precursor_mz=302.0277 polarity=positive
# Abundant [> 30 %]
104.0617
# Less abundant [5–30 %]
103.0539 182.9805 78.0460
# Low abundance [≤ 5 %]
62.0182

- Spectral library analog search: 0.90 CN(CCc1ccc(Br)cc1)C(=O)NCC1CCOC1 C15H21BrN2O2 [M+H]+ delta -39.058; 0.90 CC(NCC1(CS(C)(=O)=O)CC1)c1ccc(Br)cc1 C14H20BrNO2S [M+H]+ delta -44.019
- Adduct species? [M+H]+
- Formula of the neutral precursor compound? C14H12BrN3
- For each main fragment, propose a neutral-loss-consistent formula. 182.9805 C8H8Br+, 104.0617 C8H8+, 103.0539 C8H7+, 78.0460 C6H6+
- Give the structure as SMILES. N#Cc1cccnc1NCCc1ccc(Br)cc1
- Give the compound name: 2-{[2-(4-bromophenyl)ethyl]amino}pyridine-3-carbonitrile
- Instrument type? Orbitrap ID-X
- CE: 60% (normalized)
